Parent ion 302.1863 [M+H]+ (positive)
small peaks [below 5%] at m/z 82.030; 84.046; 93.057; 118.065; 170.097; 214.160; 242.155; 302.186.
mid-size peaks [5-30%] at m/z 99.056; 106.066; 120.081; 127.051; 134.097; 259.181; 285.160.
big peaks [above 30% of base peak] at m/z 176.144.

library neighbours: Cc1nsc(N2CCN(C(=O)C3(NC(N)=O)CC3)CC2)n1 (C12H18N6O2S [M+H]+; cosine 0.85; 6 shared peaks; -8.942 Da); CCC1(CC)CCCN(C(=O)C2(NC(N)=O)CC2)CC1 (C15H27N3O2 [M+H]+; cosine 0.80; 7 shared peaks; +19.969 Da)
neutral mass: 301.1790
formula: C17H23N3O2
fragments: 176.144 C12H18N+; 127.051 C5H7N2O2+; 106.066 C7H8N+
groups: amide, urea, benzene ring
smiles: CCC1(CC)CN(C(=O)C2(NC(N)=O)CC2)c2ccccc21
name: [1-(3,3-diethyl-2,3-dihydro-1H-indole-1-carbonyl)cyclopropyl]urea
instrument: Bruker timsTOF Pro 2
collision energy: 20/40/60 eV combined
ccs: 171.7
